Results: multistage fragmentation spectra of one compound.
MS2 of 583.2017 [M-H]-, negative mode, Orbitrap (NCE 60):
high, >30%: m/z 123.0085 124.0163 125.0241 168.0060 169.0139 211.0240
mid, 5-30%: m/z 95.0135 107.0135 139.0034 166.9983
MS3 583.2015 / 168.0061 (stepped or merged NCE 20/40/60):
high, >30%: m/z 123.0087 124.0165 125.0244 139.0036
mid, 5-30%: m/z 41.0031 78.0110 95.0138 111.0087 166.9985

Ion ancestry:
C27H35O14-, minus C20H31O9 gives C7H4O5-
Q: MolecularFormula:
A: C27H36O14
Q: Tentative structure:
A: CC(C)(O)C=C1C(=O)C(C)(C)C(=O)C(C)(C)C1(O)OC1OC(COC(=O)c2cc(O)c(O)c(O)c2)C(O)C(O)C1O
